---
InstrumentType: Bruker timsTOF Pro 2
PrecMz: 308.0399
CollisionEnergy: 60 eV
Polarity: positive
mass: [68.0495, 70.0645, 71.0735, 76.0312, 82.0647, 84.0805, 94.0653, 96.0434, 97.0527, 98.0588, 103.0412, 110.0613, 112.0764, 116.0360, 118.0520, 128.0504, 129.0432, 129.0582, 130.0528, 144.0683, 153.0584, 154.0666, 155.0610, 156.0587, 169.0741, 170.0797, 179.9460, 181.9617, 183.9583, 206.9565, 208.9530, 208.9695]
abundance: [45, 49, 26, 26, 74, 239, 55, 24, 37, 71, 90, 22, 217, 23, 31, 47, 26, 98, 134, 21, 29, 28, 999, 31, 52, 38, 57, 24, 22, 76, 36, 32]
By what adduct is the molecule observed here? [M+H]+
Formula: C13H14BrN3O
Report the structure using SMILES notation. CN1CC(Nc2ccc(Br)cc2C#N)CCC1=O
Compound: 5-bromo-2-[(1-methyl-6-oxopiperidin-3-yl)amino]benzonitrile
